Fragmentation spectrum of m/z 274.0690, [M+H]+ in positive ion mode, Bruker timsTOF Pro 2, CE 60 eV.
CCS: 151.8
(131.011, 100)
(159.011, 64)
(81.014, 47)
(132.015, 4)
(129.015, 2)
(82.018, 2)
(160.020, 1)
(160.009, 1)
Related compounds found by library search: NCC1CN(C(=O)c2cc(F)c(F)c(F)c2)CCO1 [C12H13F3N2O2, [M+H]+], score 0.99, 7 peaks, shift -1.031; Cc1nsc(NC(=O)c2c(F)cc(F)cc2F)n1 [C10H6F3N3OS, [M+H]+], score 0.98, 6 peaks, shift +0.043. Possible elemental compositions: C12H10F3NO3 (+1.6 ppm), C15H12FNOS (-2.3 ppm), C7H13F2N3O4S (+8.2 ppm); 30 CHNOPSFCl formulas within 10 ppm. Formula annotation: C12H10F3NO3. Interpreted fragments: 159.011 C9H2FNO+; 131.011 C6H2F3+. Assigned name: 1-(2,3,4-trifluorobenzoyl)pyrrolidine-3-carboxylic acid. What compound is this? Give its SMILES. c1(F)ccc(C(=O)N2CCC(C(=O)O)C2)c(F)c1F.
